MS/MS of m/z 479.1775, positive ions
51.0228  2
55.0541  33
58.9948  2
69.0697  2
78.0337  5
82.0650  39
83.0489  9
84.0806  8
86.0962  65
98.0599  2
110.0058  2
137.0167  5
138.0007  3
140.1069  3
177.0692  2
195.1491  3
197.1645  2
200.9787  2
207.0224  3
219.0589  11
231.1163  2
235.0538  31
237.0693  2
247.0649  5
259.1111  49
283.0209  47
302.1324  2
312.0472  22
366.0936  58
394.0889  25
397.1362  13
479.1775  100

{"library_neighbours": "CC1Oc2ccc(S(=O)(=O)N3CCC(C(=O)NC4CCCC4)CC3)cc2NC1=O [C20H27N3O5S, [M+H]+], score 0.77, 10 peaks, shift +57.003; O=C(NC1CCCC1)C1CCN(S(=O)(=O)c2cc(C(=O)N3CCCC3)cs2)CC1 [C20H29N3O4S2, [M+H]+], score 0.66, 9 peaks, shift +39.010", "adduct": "[M+H]+", "neutral_mass": "478.1708", "formula": "C22H30N4O4S2", "fragments": "366.0936 C16H20N3O3S2+; 283.0209 C11H11N2O3S2+; 259.1111 C11H19N2O3S+; 86.0962 C5H12N+; 82.0650 C5H8N+", "rdbe": "10", "groups": "amide; sulfonamide; piperidine; thiophene", "smiles": "Cc1sc(-c2noc(C3CCC3)n2)cc1S(=O)(=O)N1CCC(C(=O)N2CCCCC2)CC1", "name": "1-{[5-(5-CYCLOBUTYL-1,2,4-OXADIAZOL-3-YL)-2-METHYLTHIOPHEN-3-YL]SULFONYL}-4-(PIPERIDINE-1-CARBONYL)PIPERIDINE", "instrument": "Orbitrap ID-X, MSn scans merged into one pseudo-MS2", "collision_energy": "NCE 20/30/40/60 merged"}
